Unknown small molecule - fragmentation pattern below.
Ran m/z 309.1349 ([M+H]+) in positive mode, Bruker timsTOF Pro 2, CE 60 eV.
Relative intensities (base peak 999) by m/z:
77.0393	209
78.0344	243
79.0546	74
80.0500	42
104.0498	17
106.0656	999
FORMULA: C17H16N4O2
SMILES: Cc1cc(C(=O)OCCc2cccnc2)ccc1-n1cncn1
